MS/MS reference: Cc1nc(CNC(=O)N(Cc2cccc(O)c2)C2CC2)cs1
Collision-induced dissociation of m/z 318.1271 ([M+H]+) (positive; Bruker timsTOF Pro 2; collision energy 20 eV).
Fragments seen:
164.1079;100% (C10H14NO+), 155.0283;96% (C6H7N2OS+), 107.0501;52% (C7H7O+), 112.0223;30% (C5H6NS+), 318.1272;20% (C16H20N3O2S+), 218.0641;5%, 157.0243;5%, 235.0905;3%, 129.0483;2% (C5H9N2S+)
